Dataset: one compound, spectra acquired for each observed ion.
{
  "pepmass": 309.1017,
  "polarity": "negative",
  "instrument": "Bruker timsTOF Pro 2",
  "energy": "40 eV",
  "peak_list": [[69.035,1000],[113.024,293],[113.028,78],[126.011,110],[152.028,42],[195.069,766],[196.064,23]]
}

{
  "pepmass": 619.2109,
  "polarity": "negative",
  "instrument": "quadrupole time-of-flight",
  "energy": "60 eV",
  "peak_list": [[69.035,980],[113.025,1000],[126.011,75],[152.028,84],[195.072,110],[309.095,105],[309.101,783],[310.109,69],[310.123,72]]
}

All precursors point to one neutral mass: 310.1090 from 309.1017 as [M-H]-, 310.1091 from 619.2109 as [2M-H]-.
{"formula": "C15H19ClN2O3", "fragments": "from the [2M-H]- precursor, 309.101 C15H18ClN2O3-, 152.028 C8H7ClN-, 126.011 C6H5ClN-, 113.025 C5H5O3-, 69.035 C4H5O-", "smiles": "O=C(O)CCCC(=O)N1CCN(c2ccccc2Cl)CC1"}
